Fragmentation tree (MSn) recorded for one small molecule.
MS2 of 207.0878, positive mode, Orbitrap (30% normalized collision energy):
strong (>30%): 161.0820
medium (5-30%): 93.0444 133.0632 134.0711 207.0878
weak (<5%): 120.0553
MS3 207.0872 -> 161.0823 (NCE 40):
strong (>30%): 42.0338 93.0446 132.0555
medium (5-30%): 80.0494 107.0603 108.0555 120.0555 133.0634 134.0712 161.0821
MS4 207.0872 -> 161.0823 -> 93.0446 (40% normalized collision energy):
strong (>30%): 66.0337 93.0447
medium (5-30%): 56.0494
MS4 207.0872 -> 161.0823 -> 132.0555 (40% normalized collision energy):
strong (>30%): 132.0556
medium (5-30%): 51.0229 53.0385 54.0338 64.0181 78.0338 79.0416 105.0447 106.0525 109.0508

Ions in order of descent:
C9H11N4O2+ -(CH2O2)-> C8H9N4+ -(C3H4N2)-> C5H5N2+
C9H11N4O2+ -(CH2O2)-> C8H9N4+ -(CH3N)-> C7H6N3+
ADDUCT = [M+H]+
FORMULA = C9H10N4O2
SMILES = Cn1cc(-c2ccn(CC(=O)O)n2)cn1
